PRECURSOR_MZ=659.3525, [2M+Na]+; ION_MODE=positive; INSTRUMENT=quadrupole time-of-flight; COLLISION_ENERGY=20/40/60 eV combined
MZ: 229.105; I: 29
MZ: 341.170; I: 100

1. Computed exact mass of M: 318.1804
2. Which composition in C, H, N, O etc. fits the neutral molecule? C15H22N6O2
3. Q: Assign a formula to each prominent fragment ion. 341.170 C15H22N6NaO2+
4. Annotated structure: CC(C)c1noc(CN2CCCC(c3cc(C(N)=O)[nH]n3)C2)n1
